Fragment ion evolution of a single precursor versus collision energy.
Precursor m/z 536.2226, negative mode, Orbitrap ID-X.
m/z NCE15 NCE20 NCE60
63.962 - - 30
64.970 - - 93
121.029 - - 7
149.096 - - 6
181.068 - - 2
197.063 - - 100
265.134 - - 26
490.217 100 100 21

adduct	[M+HCOO]-
fragments	490.217 C28H32N3O3S-, 265.134 C17H17N2O-, 64.970 HO2S-, 63.962 O2S-
formula	C28H33N3O3S
smiles	CC(C)(C)c1ccc(S(=O)(=O)NCc2ccc(C(=O)N3CCN(c4ccccc4)CC3)cc2)cc1
